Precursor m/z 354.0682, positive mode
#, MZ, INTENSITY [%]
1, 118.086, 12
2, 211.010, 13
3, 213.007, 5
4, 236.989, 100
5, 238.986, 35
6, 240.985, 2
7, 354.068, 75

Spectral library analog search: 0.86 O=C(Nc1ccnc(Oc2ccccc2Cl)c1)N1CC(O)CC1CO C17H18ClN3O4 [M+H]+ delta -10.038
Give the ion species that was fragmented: [M+H]+
Anyone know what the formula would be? C15H16ClN3O3S
MS2 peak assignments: 236.989 C10H6ClN2OS+, 211.010 C9H8ClN2S+, 118.086 C5H12NO2+
Substructures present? alcohol, urea, pyridine, thiophene, aryl chloride
Which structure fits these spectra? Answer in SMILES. O=C(Nc1cccnc1-c1ccc(Cl)s1)NC1(CO)CCOC1
Instrument: Bruker timsTOF Pro 2
Which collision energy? 20 eV
Collision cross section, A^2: 178.4
